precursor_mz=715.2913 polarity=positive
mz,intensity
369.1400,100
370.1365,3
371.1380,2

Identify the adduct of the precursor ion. [2M+Na]+
Formula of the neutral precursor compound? C16H21F3N2O3
Instrument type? Bruker timsTOF Pro 2
CE: 40 eV
CCS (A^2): 254.0
